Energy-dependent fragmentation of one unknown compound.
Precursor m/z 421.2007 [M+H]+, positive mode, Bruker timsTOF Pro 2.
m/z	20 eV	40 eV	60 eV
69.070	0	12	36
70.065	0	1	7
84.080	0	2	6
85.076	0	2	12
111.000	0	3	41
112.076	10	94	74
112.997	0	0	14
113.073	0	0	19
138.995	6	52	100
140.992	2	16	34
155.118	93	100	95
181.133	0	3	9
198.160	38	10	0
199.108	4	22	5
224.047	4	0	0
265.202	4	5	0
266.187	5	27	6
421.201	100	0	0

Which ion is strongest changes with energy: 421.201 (C21H30ClN4O3+) at the low end, 138.995 (C7H4ClO+) at the high end.
1. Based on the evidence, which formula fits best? C21H29ClN4O3
2. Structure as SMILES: N1(C(=O)N2CCCCC2)CCN(C(=O)CCCNC(=O)c2ccc(Cl)cc2)CC1
